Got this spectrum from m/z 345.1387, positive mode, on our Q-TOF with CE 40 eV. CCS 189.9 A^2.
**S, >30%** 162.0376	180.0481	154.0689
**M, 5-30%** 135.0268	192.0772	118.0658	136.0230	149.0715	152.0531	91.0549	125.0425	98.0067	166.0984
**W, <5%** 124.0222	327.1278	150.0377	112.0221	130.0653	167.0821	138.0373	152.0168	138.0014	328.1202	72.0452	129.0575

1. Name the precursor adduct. [M+H]+
2. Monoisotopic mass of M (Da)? 344.1307
3. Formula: C17H20N4O2S
4. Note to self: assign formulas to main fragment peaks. 180.0481 C9H10NOS+; 162.0376 C9H8NS+; 154.0689 C8H12NS+
5. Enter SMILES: CN(C)C(=O)c1ccnc(NC(=O)c2scnc2C2CCCC2)c1
6. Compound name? 2-(4-cyclopentyl-1,3-thiazole-5-amido)-N,N-dimethylpyridine-4-carboxamide
